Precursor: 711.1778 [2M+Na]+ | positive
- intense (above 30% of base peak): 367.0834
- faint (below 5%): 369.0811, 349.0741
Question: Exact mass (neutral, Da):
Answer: 344.0939
Question: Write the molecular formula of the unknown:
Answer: C15H18ClFN2O4
Question: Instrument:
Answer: Bruker timsTOF Pro 2
Question: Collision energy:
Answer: 60 eV
Question: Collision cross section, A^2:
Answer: 253.6
